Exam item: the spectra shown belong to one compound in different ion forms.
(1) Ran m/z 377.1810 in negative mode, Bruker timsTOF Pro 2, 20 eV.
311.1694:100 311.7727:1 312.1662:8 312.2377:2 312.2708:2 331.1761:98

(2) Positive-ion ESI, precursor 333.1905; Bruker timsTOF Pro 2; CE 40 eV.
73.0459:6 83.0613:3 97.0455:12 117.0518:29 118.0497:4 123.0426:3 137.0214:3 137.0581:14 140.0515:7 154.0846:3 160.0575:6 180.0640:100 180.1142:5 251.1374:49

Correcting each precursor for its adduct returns 332.1828 from 377.1810 as [M+HCOO]-; 332.1832 from 333.1905 as [M+H]+.
Molecular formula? C15H23F3N4O. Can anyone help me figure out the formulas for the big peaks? from the [M+HCOO]- precursor, 331.1761 C15H22F3N4O-; 311.1694 C15H21F2N4O-. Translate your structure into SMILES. Cc1nccn1CC(C)CNC(=O)N1CC(C)(CC(F)(F)F)C1.
